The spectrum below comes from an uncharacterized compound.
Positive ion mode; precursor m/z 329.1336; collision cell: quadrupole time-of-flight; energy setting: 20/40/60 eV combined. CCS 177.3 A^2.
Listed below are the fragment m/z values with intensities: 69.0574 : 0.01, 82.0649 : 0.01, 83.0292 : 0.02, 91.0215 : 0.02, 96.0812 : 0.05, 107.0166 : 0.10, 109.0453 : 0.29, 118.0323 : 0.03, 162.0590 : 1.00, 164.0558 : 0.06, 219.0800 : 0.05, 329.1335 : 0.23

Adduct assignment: [M+H]+
Monoisotopic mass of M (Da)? 328.1257
Precursor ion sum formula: C15H22FN2O3S+
Assign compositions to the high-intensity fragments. 162.0590 C6H12NO2S+, 109.0453 C7H6F+, 107.0166 C3H7O2S+
Formula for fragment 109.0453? C7H6F+
Which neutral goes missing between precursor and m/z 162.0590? C9H10FNO
Which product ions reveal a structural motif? 109.0453 = fluorobenzyl
Which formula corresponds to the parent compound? C15H21FN2O3S
DBE: 6
What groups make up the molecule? amide; sulfone; tertiary amine; benzene ring; aryl fluoride
Best-matching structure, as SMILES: CN(Cc1ccc(F)cc1)C(=O)CN1CCCS(=O)(=O)CC1
